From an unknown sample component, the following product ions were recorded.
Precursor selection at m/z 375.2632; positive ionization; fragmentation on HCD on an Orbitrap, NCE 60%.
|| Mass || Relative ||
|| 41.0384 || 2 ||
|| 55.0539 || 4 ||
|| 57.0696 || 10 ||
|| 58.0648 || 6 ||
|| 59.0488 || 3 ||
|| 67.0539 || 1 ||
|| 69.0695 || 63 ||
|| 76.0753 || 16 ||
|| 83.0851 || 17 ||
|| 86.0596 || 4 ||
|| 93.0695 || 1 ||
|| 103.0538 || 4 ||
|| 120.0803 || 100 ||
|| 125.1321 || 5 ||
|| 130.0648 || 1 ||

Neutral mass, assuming [M+H]+: 375.2632 - 1.0073 = 374.2559 Da.
Taking C22H34N2O3 from the 11 candidates at 5 ppm (-2.7 ppm error, RDBE 7).
With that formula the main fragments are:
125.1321 C9H17+, loss of C13H18N2O3
120.0803 C8H10N+, loss of C14H25NO3; phenylalanine immonium
86.0596 C4H8NO+, loss of C18H27NO2
83.0851 C6H11+, loss of C16H24N2O3
76.0753 C3H10NO+, loss of C19H25NO2
69.0695 C5H9+, loss of C17H26N2O3
58.0648 C3H8N+, loss of C19H27NO3
57.0696 C4H9+, loss of C18H26N2O3; butyl cation
55.0539 C4H7+, loss of C18H28N2O3
Substructure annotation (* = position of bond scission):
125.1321 *C1CCC(C(C)C)CC1
120.0803 *NC(*)Cc1ccccc1
86.0596 *CC(C)NC(*)=O
76.0753 *NC(C)CO
Solution: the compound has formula C22H34N2O3 and SMILES CC(CO)NC(=O)C(Cc1ccccc1)NC(=O)C1CCC(C(C)C)CC1.
No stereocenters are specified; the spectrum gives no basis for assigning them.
